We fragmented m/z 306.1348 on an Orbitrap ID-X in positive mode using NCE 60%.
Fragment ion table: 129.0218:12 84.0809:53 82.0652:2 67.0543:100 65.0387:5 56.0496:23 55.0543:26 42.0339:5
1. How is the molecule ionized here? [M+H-H2O]+
2. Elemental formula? C17H17N5O2
3. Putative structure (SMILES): Cc1cn[nH]c1NC(=O)Nc1ccc(Cn2ccccc2=O)cc1
